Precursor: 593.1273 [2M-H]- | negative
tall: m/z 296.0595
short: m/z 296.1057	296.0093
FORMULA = C13H15NO5S
RDBE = 7
INSTRUMENT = Bruker timsTOF Pro 2
COLLISION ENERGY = 20 eV
CCS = 224.3
